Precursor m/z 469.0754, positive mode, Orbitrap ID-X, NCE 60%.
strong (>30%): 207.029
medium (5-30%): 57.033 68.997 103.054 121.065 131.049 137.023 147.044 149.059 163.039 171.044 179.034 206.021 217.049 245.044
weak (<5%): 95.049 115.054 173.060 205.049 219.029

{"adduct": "[M+H]+", "neutral_mass": "468.0693", "candidate_formulas": "C20H20Cl2FN4O2P (-0.8 ppm), C19H20F4O5S2 (-1.5 ppm), C23H16O11 (-2.4 ppm); 233 CHNOPSFCl formulas within 5 ppm", "formula": "C23H16O11", "precursor_ion": "C23H17O11+", "fragments": "245.044 C13H9O5+, 217.049 C12H9O4+, 207.029 C10H7O5+, 206.021 C10H6O5+, 163.039 C9H7O3+, 147.044 C9H7O2+, 103.054 C8H7+, 57.033 C3H5O+", "class": "Organoheterocyclic compounds > Benzopyrans > 1-benzopyrans", "groups": "carboxylic acid, alcohol, benzene ring", "smiles": "C(O)(COc1cccc2oc(C(=O)O)cc(=O)c12)COc1cccc2oc(C(=O)O)cc(=O)c12", "name": "cromolyn"}
